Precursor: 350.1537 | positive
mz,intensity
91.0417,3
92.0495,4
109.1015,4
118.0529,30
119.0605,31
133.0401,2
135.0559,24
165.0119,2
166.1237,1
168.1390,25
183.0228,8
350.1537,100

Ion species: [M+H]+
Formula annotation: C17H23N3O3S
Predicted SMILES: O=S(=O)(c1c[nH]c2ncccc12)N1CCOC2(CCCCCC2)C1
Instrument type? Bruker timsTOF Pro 2
Which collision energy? stepped 20/40/60 eV
CCS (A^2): 189.5
